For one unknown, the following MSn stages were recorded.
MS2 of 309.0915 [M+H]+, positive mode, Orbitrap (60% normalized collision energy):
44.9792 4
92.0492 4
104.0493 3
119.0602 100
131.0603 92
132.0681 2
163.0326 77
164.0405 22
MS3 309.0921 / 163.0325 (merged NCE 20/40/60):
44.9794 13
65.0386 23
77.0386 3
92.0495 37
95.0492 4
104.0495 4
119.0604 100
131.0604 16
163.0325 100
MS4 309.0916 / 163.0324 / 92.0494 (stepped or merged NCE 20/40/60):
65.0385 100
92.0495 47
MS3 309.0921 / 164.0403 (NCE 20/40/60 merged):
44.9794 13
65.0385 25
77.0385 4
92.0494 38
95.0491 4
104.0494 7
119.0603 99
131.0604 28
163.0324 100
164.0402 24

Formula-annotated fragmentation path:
C15H13N6S+, minus C7H6N4 gives C8H7N2S+
C15H13N6S+, minus C7H5N4 gives C8H8N2S+
State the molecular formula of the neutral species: C15H12N6S
Can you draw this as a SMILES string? c1ccc(-n2nnnc2SCc2nc3ccccc3[nH]2)cc1
